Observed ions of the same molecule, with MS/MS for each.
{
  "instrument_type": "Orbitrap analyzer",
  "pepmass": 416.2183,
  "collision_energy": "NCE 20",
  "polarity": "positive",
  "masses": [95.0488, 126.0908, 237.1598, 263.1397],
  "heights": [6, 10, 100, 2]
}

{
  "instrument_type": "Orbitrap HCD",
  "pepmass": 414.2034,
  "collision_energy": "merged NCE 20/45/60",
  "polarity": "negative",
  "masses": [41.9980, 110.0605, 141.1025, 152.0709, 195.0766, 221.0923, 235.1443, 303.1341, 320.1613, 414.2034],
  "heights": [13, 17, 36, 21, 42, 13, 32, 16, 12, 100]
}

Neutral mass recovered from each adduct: 415.2110 from 416.2183 as [M+H]+; 415.2107 from 414.2034 as [M-H]-.
{"formula": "C22H29N3O5", "fragments": "from the [M+H]+ precursor, 237.1598 C13H21N2O2+, 126.0908 C7H12NO+, 95.0488 C6H7O+", "smiles": "COC(=O)c1c(C)[nH]c(C(=O)N2CCC(CC(=O)NCc3ccc(C)o3)CC2)c1C"}
